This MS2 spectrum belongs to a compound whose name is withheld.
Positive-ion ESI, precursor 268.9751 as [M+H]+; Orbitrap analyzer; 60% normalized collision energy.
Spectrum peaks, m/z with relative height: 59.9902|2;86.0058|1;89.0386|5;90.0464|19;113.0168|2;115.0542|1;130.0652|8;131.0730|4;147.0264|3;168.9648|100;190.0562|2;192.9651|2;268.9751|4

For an [M+H]+ ion, the uncharged species has mass 268.9751 - 1.0073 = 267.9678 Da.
Allowing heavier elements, C10H9BrN2S fits at +3.1 ppm (RDBE 7).
Which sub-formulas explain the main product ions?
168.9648 C7H6Br+, loss of C3H4N2S
90.0464 C7H6+, loss of C3H4BrN2S
89.0386 C7H5+, loss of C3H5BrN2S
Bond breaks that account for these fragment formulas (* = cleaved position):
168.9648 *Cc1ccc(Br)cc1
90.0464 *Cc1ccc(*)cc1
89.0386 *Cc1ccc(*)cc1
What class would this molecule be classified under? Thiazoles
These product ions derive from c1cc(Cc2cnc(N)s2)ccc1Br, molecular formula C10H9BrN2S.
